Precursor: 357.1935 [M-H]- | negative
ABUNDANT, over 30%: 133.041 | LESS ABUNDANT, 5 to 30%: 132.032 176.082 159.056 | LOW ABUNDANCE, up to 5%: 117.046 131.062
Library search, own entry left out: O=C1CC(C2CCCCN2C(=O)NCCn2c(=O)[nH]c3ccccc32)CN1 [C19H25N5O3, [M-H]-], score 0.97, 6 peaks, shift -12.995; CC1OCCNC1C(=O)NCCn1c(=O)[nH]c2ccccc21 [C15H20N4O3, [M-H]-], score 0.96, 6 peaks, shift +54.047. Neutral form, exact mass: 358.2005. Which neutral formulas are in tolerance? C10H28FN8O3P (+0.5 ppm), C19H26N4O3 (+0.8 ppm), C15H31FO8 (+1.3 ppm), C15H22N10O (+8.3 ppm); 45 CHNOPSFCl formulas within 10 ppm. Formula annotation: C19H26N4O3. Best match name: 4-(cyclobutylmethyl)-N-[2-(2-oxo-2,3-dihydro-1H-1,3-benzodiazol-1-yl)ethyl]morpholine-3-carboxamide. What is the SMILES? O=C(NCCn1c(=O)[nH]c2ccccc21)C1COCCN1CC1CCC1. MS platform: Bruker timsTOF Pro 2. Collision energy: 60 eV. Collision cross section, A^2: 184.0.
